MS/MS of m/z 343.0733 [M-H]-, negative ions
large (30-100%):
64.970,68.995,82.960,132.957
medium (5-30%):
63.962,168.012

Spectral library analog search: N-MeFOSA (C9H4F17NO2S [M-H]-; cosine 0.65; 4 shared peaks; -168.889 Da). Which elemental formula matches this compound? C15H15F3N2O2S. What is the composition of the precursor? C15H14F3N2O2S-. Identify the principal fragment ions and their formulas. 68.995 CF3-, 64.970 HO2S-, 63.962 O2S-. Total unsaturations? 8. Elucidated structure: N(C(c1ccccc1)C(N)c1ccccc1)S(=O)(=O)C(F)(F)F. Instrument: Orbitrap ID-X. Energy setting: NCE 60.
